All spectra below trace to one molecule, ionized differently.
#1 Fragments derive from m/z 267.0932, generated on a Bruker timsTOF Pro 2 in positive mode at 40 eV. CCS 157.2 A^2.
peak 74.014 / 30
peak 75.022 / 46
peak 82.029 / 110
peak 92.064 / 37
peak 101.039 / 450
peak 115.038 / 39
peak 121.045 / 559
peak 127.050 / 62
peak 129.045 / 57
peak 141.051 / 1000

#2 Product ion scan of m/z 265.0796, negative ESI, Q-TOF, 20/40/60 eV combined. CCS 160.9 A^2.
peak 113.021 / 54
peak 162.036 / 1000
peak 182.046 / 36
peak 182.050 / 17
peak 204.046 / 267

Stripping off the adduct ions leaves 266.0859 from 267.0932 as [M+H]+, 266.0869 from 265.0796 as [M-H]-.
1. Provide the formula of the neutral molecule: C13H12F2N2O2
2. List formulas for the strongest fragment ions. from the [M+H]+ precursor, 141.051 C8H7F2+, 127.050 C5H7N2O2+, 121.045 C8H6F+, 101.039 C8H5+, 82.029 C4H4NO+
3. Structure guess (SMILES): Cc1cc(C(=O)NC(C)c2ccc(F)cc2F)on1
